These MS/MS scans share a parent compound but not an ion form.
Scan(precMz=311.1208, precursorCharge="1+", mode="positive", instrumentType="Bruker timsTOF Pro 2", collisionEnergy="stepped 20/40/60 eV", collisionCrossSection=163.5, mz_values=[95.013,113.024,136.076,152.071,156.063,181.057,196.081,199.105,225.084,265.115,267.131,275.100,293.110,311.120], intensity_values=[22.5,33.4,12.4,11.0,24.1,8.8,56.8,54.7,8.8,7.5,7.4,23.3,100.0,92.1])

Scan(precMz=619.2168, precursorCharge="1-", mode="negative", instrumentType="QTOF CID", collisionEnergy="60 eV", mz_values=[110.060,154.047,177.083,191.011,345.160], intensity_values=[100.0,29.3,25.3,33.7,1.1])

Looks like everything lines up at 310.1135 from 311.1208 as [M+H]+, 310.1120 from 619.2168 as [2M-H]- neutral.
Formula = C15H16F2N2O3
Fragments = from the [M+H]+ precursor, 293.110 C15H15F2N2O2+, 199.105 C10H13F2N2+, 196.081 C10H10F2N2+, 156.063 C8H8F2N+, 113.024 C5H5O3+
Smiles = O=C(O)C1(C(=O)N2CCN(c3cc(F)ccc3F)CC2)CC1
